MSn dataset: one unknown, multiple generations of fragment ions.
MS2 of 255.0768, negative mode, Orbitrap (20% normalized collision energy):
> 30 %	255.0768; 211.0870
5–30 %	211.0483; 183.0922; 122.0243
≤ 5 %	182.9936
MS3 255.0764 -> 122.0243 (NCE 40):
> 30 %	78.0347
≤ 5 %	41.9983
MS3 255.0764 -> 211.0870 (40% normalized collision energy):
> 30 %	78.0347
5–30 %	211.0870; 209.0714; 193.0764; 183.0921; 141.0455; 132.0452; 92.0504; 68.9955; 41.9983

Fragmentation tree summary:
C14H11N2O3- -(CO2)-> C13H11N2O-
1. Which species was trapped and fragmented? [M-H]-
2. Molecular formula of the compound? C14H12N2O3
3. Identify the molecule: 3-methyl-2-(pyridine-4-amido)benzoic acid
4. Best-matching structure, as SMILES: Cc1cccc(C(=O)O)c1NC(=O)c1ccncc1
